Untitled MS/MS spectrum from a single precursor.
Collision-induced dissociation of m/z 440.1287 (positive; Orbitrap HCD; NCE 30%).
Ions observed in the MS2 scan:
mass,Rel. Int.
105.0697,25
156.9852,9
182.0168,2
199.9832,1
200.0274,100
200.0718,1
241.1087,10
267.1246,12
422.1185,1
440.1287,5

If [M+H]+ is correct, the neutral compound is 440.1287 - 1.0073 = 439.1214 Da.
Candidate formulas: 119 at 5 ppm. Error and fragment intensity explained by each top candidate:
C17H16F3N7O4 -0.4 ppm, 100%
C22H19ClFN5O2 +0.7 ppm, 100%
C15H21N9O3S2 +1.2 ppm, 100%
Tied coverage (C22H19ClFN5O2 / C17H16F3N7O4). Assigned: C22H19ClFN5O2 | +0.7 ppm | RDBE 15
Formulas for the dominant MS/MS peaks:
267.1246 C15H15N4O+, loss of C7H5ClFNO
241.1087 C13H13N4O+, loss of C9H7ClFNO
200.0274 C9H8ClFNO+, loss of C13H12N4O
156.9852 C7H3ClFO+, loss of C15H17N5O
105.0697 C8H9+, loss of C14H11ClFN5O2
Pieces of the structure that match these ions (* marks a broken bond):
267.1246 *CCn1ncc2c(=O)n(Cc3cccc(C)c3)cnc21
241.1087 *n1ncc2c(=O)n(Cc3cccc(C)c3)cnc21
200.0274 *CCNC(=O)c1c(F)cccc1Cl
156.9852 *C(=O)c1c(F)cccc1Cl
Pretty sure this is Cc1cccc(Cn2cnc3c(cnn3CCNC(=O)c3c(F)cccc3Cl)c2=O)c1 - formula checks out as C22H19ClFN5O2.
